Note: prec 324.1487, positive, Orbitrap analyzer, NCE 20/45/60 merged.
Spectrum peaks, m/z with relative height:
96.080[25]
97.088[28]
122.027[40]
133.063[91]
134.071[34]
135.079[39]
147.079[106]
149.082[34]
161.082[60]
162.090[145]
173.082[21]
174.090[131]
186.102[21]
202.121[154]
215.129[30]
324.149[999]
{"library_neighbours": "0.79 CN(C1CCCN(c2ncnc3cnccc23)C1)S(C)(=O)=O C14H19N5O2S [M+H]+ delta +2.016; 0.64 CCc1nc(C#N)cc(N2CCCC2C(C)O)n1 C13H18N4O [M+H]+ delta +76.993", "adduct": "[M+H]+", "neutral_mass": "323.1416", "formula": "C14H21N5O2S", "fragments": "202.121 C11H14N4+, 174.090 C9H10N4+, 162.090 C8H10N4+, 161.082 C8H9N4+, 149.082 C7H9N4+, 134.071 C7H8N3+, 133.063 C7H7N3+, 122.027 C3H8NO2S+", "smiles": "Cc1cc(N2CCCC(N(C)S(C)(=O)=O)C2)n2nccc2n1", "name": "N-methyl-N-(1-{5-methylpyrazolo[1,5-a]pyrimidin-7-yl}piperidin-3-yl)methanesulfonamide"}
